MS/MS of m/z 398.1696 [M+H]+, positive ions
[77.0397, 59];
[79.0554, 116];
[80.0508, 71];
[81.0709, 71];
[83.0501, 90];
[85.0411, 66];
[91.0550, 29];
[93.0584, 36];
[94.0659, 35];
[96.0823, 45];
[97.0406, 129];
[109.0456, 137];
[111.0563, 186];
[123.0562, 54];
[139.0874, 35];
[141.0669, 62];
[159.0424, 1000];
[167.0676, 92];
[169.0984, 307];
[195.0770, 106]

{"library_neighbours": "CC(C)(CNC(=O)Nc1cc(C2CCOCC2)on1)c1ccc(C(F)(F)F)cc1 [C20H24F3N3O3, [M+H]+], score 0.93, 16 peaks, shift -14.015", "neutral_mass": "397.1613", "formula": "C19H22F3N3O3", "smiles": "O=C(NCC(C)c1ccc(C(F)(F)F)cc1)Nc1cc(C2CCOCC2)on1", "instrument": "Bruker timsTOF Pro 2", "collision_energy": "60 eV", "ccs": "187.7"}
